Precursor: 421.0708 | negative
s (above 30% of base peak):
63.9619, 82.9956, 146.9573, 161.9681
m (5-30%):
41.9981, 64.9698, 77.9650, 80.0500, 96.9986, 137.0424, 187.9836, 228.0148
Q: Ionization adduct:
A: [M-H]-
Q: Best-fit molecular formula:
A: C19H22N2O3S3
Q: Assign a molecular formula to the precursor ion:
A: C19H21N2O3S3-
Q: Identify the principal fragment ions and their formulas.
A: 161.9681 C4H4NO2S2-, 146.9573 C4H3O2S2-, 82.9956 C4H3S-, 80.0500 C5H6N-, 63.9619 O2S-
Q: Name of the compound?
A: N-[2-(4,5,6,7-TETRAHYDRO-1-BENZOTHIOPHENE-2-CARBONYL)-2-AZABICYCLO[2.2.1]HEPTAN-5-YL]THIOPHENE-2-SULFONAMIDE
Q: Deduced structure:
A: c1ccsc1S(=O)(=O)NC1CC2CC1CN2C(=O)c1cc2c(s1)CCCC2
Q: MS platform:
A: Orbitrap ID-X
Q: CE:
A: NCE 60
